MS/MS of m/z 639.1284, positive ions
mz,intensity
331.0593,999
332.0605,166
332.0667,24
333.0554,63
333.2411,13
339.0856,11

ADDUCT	[2M+Na]+
FORMULA	C13H15F3O3S
INSTRUMENT	Bruker timsTOF Pro 2
COLLISION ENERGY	40 eV
CCS	241.6
